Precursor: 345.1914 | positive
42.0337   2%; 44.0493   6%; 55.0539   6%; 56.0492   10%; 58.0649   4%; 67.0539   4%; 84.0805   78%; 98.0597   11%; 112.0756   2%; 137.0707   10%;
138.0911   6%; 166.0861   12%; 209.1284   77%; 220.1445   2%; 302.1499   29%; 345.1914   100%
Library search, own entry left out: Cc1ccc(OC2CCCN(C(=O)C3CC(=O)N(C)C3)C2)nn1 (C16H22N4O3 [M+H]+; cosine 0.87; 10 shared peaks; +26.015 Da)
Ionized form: [M+H]+
MolecularFormula: C18H24N4O3
Give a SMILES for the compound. CN1CC(C(=O)N2CCC(COc3ccc(C4CC4)nn3)C2)CC1=O
Instrument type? Orbitrap ID-X
Energy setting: stepped or merged NCE 20/30/60
